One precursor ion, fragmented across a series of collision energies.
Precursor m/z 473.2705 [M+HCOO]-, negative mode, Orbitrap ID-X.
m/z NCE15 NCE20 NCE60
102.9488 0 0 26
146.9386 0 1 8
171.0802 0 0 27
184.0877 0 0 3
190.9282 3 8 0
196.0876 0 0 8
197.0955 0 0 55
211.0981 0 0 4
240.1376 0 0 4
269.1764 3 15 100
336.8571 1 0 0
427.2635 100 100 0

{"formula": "C23H36N6S", "name": "D-I03", "smiles": "c1(NC(=S)NCCN(CC)CC)ccc2nc(N3CCN(CC)CC3)cc(C)c2c1"}
